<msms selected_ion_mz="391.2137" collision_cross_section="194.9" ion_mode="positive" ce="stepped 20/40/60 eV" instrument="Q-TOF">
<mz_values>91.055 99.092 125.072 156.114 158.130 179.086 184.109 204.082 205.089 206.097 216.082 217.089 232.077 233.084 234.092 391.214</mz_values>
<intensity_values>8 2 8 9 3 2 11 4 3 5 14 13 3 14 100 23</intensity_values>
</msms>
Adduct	[M+H]+
Formula	C23H26N4O2
Groups	amide; tertiary amine; benzene ring; indole; piperazine
Smiles	CNC(=O)CN1CCN(C(=O)c2cc3ccccc3n2Cc2ccccc2)CC1
